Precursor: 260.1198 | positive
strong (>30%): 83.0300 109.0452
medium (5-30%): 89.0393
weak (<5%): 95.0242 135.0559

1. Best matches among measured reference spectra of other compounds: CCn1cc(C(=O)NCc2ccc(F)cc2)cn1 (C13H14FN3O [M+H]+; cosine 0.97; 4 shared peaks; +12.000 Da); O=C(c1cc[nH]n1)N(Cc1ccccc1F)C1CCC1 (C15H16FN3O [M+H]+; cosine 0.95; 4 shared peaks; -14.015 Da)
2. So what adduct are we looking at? [M+H]+
3. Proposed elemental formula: C14H14FN3O
4. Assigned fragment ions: 109.0452 C7H6F+
5. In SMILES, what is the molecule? O=C(NCc1ccc(F)cc1)c1cn(C2CC2)cn1
6. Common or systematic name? 1-cyclopropyl-N-[(4-fluorophenyl)methyl]-1H-imidazole-4-carboxamide
7. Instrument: Bruker timsTOF Pro 2
8. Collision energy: 60 eV
9. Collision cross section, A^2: 166.3
